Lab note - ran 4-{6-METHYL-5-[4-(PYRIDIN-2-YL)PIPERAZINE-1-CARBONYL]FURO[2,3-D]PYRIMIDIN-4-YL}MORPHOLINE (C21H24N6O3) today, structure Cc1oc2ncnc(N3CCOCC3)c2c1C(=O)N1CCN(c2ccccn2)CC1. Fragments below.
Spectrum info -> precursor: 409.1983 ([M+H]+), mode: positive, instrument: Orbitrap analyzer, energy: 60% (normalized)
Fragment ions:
Product m/z = 177.0659 188.0819 189.0659 190.0612 190.0975 202.0611 218.0926 246.0871
INTENSITY = 61 34 50 87 100 99 40 47
